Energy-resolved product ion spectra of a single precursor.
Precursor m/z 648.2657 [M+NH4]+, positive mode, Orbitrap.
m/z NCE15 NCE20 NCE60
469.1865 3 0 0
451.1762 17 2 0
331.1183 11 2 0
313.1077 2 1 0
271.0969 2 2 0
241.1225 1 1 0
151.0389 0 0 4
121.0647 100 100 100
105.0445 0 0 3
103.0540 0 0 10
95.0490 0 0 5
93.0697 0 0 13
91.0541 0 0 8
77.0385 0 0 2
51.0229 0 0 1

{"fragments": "451.1762 C26H27O7+, 331.1183 C18H19O6+, 121.0647 C8H9O+, 103.0540 C8H7+, 93.0697 C7H9+", "formula": "C32H38O13", "smiles": "CC=C1C(OC2OC(CO)C(O)C(O)C2O)OC=C(C(=O)OCCc2ccc(O)cc2)C1CC(=O)OCCc1ccc(O)cc1"}
